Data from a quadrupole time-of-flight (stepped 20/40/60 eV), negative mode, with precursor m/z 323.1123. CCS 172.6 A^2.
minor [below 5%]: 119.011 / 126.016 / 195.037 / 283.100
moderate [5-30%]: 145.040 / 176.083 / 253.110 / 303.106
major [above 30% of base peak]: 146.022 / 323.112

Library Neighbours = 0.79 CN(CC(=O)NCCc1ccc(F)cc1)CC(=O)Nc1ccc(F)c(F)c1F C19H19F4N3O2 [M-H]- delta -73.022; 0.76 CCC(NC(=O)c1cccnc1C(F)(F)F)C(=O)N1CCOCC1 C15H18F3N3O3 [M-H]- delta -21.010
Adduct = [M-H]-
Neutral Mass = 324.1198
Formula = C15H15F3N4O
Groups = amide; pyridine; piperidine; pyrazole; trifluoromethyl
Smiles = O=C(c1cnccc1C(F)(F)F)N1CCC(c2ccn[nH]2)CC1
